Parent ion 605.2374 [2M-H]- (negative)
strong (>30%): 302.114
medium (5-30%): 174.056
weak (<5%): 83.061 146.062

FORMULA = C15H17N3O4
RDBE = 9
SMILES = c1(C(=O)O)cccc(NC(=O)CCc2nc(C(C)C)no2)c1
INSTRUMENT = Bruker timsTOF Pro 2
COLLISION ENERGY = 40 eV
CCS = 248.5
